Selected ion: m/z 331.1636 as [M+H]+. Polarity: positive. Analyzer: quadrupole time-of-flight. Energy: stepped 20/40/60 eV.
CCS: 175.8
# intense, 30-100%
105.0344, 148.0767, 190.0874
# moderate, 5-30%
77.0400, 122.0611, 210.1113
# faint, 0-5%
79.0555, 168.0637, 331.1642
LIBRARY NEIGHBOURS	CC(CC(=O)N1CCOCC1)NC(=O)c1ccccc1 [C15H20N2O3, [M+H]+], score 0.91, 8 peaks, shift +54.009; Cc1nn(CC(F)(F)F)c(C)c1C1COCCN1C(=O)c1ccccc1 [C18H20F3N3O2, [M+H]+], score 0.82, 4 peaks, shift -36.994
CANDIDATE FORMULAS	C16H21F3N2O2 (+2.5 ppm), C18H22N2O4 (-4.9 ppm), C9H18F4N8O (+7.1 ppm); 47 CHNOPSFCl formulas within 10 ppm
FORMULA	C16H21F3N2O2
SMILES	c1ccccc1C(=O)NC(C)CC(=O)N(CCC)CC(F)(F)F
